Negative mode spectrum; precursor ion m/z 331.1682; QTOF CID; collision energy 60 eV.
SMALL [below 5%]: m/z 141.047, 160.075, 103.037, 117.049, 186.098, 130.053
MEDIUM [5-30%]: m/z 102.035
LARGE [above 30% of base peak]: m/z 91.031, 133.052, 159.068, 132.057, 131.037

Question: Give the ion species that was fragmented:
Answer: [M-H]-
Question: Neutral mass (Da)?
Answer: 332.1749
Question: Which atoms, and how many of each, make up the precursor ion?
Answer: C19H19N6-
Question: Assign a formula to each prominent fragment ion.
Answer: 159.068 C8H7N4-, 141.047 C9H5N2-, 133.052 C6H5N4-, 132.057 C7H6N3-, 131.037 C6H3N4-, 102.035 C7H4N-
Question: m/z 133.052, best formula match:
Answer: C6H5N4-
Question: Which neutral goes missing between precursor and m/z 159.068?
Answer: C11H12N2
Question: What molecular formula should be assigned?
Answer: C19H20N6
Question: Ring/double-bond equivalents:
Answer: 13
Question: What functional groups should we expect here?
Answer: tertiary amine, aniline nitrogen, nitrile, benzene ring, piperidine
Question: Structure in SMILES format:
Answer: N(c1ncnn2cccc12)C1CCN(Cc2cccc(C#N)c2)CC1
Question: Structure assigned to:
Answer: 3-{[4-({pyrrolo[2,1-f][1,2,4]triazin-4-yl}amino)piperidin-1-yl]methyl}benzonitrile
